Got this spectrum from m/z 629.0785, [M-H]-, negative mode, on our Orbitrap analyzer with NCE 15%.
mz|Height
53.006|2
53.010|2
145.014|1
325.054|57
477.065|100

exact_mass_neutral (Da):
630.0857
From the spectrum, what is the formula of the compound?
C28H22O17
Compound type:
Phenylpropanoids and polyketides > Depsides and depsidones
Translate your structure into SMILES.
Oc1cc(C(=O)OC2CC(C(=O)O)=CC(O)C2O)cc(OC(=O)c2cc(O)c(O)c(OC(=O)c3cc(O)c(O)c(O)c3)c2)c1O
